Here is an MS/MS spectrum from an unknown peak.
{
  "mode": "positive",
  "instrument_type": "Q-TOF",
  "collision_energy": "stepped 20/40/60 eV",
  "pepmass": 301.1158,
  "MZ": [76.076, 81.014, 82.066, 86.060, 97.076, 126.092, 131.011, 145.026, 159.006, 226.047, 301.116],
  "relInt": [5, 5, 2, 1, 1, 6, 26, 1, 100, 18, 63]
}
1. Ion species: [M+H]+
2. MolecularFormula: C14H15F3N2O2
3. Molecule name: 4-methyl-6-(2,3,6-trifluorobenzoyl)-octahydropyrrolo[3,4-b][1,4]oxazine
4. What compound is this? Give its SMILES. CN1CCOC2CN(C(=O)c3c(F)ccc(F)c3F)CC21
